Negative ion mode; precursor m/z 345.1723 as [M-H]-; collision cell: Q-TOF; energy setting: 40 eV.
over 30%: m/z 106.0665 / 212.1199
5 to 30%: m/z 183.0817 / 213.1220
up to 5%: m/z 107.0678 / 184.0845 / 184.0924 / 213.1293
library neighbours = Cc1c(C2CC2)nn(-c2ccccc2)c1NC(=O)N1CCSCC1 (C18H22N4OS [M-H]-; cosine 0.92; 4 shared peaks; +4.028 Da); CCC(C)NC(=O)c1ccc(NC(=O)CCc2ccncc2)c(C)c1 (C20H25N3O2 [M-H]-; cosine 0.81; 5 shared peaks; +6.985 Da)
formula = C21H22N4O
fragments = 212.1199 C13H14N3-, 106.0665 C7H8N-
name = 2-cyclopropyl-N-(3-{5H,6H,7H,8H-imidazo[1,2-a]pyridin-2-yl}phenyl)-1H-pyrrole-3-carboxamide
smiles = O=C(Nc1cccc(-c2cn3c(n2)CCCC3)c1)c1cc[nH]c1C1CC1
